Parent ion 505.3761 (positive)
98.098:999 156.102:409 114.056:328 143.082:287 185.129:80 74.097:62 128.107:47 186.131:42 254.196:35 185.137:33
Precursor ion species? [2M+H]+. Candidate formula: C14H24N2O2. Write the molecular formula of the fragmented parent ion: C28H49N4O4+. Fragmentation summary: 185.129 C9H17N2O2+, 156.102 C8H14NO2+, 143.082 C6H11N2O2+, 128.107 C7H14NO+, 114.056 C5H8NO2+, 98.098 C6H12N+, 74.097 C4H12N+. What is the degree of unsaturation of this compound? 4. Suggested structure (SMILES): CC(C)N(C)C(=O)C1CC(=O)N(C2CCCC2)C1. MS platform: Bruker timsTOF Pro 2. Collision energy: 60 eV. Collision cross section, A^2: 232.0.
